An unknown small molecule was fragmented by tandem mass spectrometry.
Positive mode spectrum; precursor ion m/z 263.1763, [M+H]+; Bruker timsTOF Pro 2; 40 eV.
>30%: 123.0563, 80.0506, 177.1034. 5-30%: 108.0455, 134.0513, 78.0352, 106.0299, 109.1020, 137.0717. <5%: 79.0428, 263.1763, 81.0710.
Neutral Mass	262.1681
Precursor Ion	C15H23N2O2+
Fragments	177.1034 C10H13N2O+, 123.0563 C6H7N2O+, 108.0455 C6H6NO+, 80.0506 C5H6N+, 78.0352 C5H4N+
Formula	C15H22N2O2
Rdbe	6
Groups	amide, methoxy, pyridine
Smiles	COC1C(C)(C)C(NC(=O)c2cccnc2)C1(C)C
